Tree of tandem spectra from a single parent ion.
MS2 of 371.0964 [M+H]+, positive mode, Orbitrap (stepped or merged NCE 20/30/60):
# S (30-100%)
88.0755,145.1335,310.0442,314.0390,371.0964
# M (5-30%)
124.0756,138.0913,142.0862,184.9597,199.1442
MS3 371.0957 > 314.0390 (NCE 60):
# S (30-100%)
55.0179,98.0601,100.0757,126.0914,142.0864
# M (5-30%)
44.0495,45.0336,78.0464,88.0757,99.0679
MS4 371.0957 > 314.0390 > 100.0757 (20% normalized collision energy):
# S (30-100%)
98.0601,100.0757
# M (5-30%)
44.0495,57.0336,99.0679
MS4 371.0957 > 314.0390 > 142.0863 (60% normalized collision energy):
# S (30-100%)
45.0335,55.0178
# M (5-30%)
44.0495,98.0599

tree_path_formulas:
C16H24BrN2O3+ -(C3H7N)-> C13H17BrNO3+ -(C8H7BrO2)-> C5H10NO+
C16H24BrN2O3+ -(C3H7N)-> C13H17BrNO3+ -(C6H5BrO)-> C7H12NO2+
formula: C16H23BrN2O3
smiles: CC1CN(C(=O)CCOc2ccccc2Br)CCN1CCO
